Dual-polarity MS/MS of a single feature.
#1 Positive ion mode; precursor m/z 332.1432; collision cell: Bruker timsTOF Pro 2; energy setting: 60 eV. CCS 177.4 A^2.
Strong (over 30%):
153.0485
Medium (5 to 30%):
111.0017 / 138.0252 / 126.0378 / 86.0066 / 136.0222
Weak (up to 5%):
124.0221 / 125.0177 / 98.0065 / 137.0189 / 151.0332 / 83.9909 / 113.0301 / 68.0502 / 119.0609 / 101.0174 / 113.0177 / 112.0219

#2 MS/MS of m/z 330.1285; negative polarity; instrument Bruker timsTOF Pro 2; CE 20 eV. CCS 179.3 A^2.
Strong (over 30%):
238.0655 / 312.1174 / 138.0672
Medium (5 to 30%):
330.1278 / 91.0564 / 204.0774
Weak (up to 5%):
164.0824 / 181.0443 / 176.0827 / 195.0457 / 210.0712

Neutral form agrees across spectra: 331.1359 from 332.1432 as [M+H]+, 331.1358 from 330.1285 as [M-H]-.
Question: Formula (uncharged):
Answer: C17H21N3O2S
Question: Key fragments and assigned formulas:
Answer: from the [M+H]+ precursor, 153.0485 C7H9N2S+, 138.0252 C6H6N2S+, 126.0378 C6H8NS+, 111.0017 C4H3N2S+, 86.0066 C3H4NS+
Question: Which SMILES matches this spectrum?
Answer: O=C(NCC(O)Cc1ccccc1)C1CCCN1c1nccs1
